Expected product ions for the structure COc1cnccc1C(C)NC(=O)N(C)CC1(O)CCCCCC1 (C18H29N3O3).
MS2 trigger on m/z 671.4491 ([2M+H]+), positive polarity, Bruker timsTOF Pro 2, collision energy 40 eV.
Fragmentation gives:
small peaks (≤ 5 %)	158.155 [C9H20NO+]
mid-size peaks (5–30 %)	136.077 [C8H10NO+], 140.144 [C9H18N+], 179.082 [C9H11N2O2+]
big peaks (> 30 %)	318.218 [C18H28N3O2+], 336.229 [C18H30N3O3+]
